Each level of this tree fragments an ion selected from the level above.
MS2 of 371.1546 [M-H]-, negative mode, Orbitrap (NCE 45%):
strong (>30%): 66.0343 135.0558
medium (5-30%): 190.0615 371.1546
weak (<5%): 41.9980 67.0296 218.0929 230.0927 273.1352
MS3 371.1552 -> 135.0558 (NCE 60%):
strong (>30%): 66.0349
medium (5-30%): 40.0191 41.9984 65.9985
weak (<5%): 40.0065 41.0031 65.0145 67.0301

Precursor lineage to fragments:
C19H23N4O2S- -(C12H16N2OS)-> C7H7N2O-
Formula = C19H24N4O2S
Smiles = c1(=O)cc(C(=O)NCC2CCN(Cc3cccs3)CC2)nc(C2CC2)[nH]1
